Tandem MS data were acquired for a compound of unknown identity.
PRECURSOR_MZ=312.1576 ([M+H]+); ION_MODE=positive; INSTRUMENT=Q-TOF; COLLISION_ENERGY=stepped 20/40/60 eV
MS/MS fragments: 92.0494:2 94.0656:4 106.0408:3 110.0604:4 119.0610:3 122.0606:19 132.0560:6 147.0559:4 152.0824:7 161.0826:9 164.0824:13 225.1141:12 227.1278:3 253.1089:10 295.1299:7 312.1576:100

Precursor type [M+H]+; M(neutral) = 312.1576 - 1.0073 = 311.1503 Da.
Formula: C15H17N7O, +2.8 ppm, RDBE 11 (one of 32 candidates at 10 ppm).
Main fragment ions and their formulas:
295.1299 C15H15N6O+, loss of ammonia (H3N)
253.1089 C14H13N4O+, loss of CH5N3
164.0824 C8H10N3O+, loss of C7H8N4
161.0826 C8H9N4+, loss of C7H9N3O
152.0824 C7H10N3O+, loss of C8H8N4
147.0559 C8H7N2O+, loss of C7H11N5
132.0560 C7H6N3+, loss of C8H12N4O
The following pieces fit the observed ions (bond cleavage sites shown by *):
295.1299 *c1nc(O)cc(C2CCN(c3cc(C#N)nc(CC)n3)C2)n1
132.0560 *c1cc(C#N)nc(CC)n1
Final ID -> CCc1nc(C#N)cc(N2CCC(c3cc(O)nc(N)n3)C2)n1 | C15H17N7O
